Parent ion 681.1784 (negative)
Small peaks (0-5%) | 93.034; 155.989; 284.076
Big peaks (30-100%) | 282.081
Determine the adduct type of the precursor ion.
[2M-H]-
Formula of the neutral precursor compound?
C15H19NO6S
Annotated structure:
CC1(C)OCC2CC21NS(=O)(=O)c1ccc(OCC(=O)O)cc1
Instrument:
Bruker timsTOF Pro 2
Which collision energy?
60 eV
Collision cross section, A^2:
255.2
